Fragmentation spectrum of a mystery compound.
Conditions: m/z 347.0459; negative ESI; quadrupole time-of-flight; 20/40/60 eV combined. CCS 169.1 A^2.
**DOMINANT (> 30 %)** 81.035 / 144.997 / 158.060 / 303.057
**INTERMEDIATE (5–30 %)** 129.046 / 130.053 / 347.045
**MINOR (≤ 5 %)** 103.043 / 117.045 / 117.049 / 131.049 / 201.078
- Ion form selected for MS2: [M-H]-
- Elemental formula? C14H12N4O5S
- Proposed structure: Cc1oc(C(=O)O)cc1S(=O)(=O)Nc1ccc(-c2nnc[nH]2)cc1
